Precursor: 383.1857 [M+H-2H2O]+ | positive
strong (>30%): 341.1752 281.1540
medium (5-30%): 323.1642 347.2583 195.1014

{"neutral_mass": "418.1992", "candidate_formulas": "C23H30O7 (+1.0 ppm), C21H32F2O4S (+1.5 ppm), C17H32F2O9 (-4.5 ppm); 63 CHNOPSFCl formulas within 5 ppm", "formula": "C23H30O7", "fragments": "341.1752 C21H25O4+, 323.1642 C21H23O3+, 281.1540 C19H21O2+, 195.1014 C11H15O3+", "neutral_losses": "C2H2O (ketene) to 341.1752, C2H4O2 (acetic acid) to 323.1642", "class": "Prenol lipids / Diterpenoids", "smiles": "COC(=O)C1(C)CCC(=O)C2(C)c3c(O)cc(C(C)C)cc3C(O)C(OC(C)=O)C12", "instrument": "Orbitrap ID-X", "collision_energy": "NCE 20"}
